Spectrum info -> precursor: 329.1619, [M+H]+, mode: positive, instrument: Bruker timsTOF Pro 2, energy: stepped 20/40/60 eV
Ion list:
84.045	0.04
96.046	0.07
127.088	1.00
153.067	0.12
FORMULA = C17H20N4O3
GROUPS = nitrile, urea, benzene ring
SMILES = Cc1cc(CN(C)C(=O)Nc2cccc(OCCCC#N)c2)no1
